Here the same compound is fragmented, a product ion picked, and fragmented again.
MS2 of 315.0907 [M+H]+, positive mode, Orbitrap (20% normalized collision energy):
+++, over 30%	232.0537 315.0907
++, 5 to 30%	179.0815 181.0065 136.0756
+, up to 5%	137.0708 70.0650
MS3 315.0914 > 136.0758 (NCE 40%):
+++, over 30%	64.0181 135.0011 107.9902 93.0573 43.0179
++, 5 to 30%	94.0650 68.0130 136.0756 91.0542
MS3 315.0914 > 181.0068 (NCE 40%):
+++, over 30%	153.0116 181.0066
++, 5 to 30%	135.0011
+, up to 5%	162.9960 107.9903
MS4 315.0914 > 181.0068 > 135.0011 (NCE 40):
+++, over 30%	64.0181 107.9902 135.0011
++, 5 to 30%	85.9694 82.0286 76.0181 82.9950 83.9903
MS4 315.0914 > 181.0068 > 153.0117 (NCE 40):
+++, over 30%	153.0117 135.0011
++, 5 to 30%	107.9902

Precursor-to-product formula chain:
C15H15N4O2S+ -(C7H5N3OS)-> C8H10NO+
Elemental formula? C15H14N4O2S. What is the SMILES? Cc1cc(C2CCCN2C(=O)c2nc3cccnc3s2)no1.
